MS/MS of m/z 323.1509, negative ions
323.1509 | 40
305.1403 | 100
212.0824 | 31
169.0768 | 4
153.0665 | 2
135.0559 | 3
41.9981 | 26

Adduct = [M-H]-
Neutral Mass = 324.1586
Candidate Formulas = C18H20N4O2 (-1.4 ppm), C10H22ClFN8O (-2.3 ppm), C17H24O6 (+2.7 ppm), C15H26F2O3S (+3.4 ppm); 19 CHNOPSFCl formulas within 5 ppm
Formula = C18H20N4O2
Fragments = 305.1403 C18H17N4O-, 212.0824 C12H10N3O-, 169.0768 C11H9N2-, 41.9981 CNO-
Neutral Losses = H2O (water) to 305.1403
Rdbe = 11
Groups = amide, benzene ring
Smiles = Cc1ccc(-c2ccc(C(=O)NC3CCC(C(N)=O)C3)cc2)nn1
Instrument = Orbitrap ID-X
Collision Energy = NCE 30
